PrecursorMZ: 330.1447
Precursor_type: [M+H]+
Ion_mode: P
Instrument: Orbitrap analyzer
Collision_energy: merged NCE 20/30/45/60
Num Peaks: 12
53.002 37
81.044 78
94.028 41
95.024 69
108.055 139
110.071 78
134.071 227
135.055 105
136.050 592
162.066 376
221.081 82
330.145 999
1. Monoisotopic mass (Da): 329.1376
2. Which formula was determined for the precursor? C17H20N3O4+
3. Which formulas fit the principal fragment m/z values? 162.066 C8H8N3O+, 136.050 C6H6N3O+, 134.071 C7H8N3+
4. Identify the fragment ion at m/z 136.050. C6H6N3O+
5. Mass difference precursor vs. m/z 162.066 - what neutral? C9H12O3
6. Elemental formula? C17H19N3O4
7. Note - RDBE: 10
8. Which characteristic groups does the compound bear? ketone; methoxy; aniline nitrogen; benzene ring; pyrimidine
9. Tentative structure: COc1cc(C2CC(=O)c3cnc(N)nc3C2)cc(OC)c1OC
